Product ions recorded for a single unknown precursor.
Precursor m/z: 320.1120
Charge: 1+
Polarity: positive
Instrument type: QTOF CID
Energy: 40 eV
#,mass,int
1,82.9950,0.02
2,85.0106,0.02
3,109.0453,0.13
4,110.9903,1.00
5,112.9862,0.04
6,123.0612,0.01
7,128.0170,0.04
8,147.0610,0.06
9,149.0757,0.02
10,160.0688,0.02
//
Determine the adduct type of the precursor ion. [M+H]+. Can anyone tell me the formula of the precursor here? C17H19FNO2S+. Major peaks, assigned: 147.0610 C10H8F+, 128.0170 C5H6NOS+, 110.9903 C5H3OS+, 109.0453 C7H6F+. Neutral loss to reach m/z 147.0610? C7H11NO2S. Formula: C17H18FNO2S. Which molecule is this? N-{[4-(4-fluorophenyl)oxan-4-yl]methyl}thiophene-2-carboxamide. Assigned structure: O=C(NCC1(c2ccc(F)cc2)CCOCC1)c1cccs1.
